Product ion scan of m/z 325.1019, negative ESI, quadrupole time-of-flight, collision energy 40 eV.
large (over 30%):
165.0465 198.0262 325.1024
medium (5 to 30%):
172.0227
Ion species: [M-H]-
Calc. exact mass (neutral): 326.1089
Give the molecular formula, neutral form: C18H18N2O2S
Elucidated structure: CC1CC(C)C(C(=O)Nc2sc(-c3ccccc3)cc2C#N)O1
